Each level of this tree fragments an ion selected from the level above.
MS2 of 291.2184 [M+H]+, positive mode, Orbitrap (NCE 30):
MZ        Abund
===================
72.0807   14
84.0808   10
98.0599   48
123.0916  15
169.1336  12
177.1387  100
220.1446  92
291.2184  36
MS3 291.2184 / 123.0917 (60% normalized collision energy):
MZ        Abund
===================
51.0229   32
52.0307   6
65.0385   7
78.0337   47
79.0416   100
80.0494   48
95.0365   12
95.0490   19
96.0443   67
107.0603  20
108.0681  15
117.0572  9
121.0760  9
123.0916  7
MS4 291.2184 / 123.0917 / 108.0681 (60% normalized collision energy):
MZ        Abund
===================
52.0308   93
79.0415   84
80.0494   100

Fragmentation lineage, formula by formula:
C16H27N4O+, minus C9H16N2O gives C7H11N2+, minus CH3 gives C6H8N2+
Which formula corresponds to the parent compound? C16H26N4O. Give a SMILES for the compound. CN(C)c1ccc(C(C)(C)CNC(=O)N2CCCC2)cn1.
